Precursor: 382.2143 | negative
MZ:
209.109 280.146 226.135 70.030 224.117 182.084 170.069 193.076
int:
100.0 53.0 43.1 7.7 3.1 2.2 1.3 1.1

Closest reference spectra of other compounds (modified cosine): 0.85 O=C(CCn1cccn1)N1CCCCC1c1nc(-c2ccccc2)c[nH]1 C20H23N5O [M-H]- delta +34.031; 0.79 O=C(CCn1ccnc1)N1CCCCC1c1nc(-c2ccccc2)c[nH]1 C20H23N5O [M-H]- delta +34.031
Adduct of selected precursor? [M-H]-
Best-fit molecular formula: C22H29N3O3
In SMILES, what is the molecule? O=C(CCOC1CCOCC1)N1CCCCC1c1nc(-c2ccccc2)c[nH]1
Instrument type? Bruker timsTOF Pro 2
Collision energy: 40 eV
CCS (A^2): 194.6
